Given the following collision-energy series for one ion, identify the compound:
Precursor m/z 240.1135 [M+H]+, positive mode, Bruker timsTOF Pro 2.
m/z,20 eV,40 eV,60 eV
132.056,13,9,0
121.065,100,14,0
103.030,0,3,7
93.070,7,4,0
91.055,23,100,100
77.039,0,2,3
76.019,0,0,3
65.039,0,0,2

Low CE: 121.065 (C8H9O+) most intense. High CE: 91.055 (C7H7+) most intense.
formula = C14H13N3O
smiles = c1cc(C#N)cnc1NCc1ccccc1OC
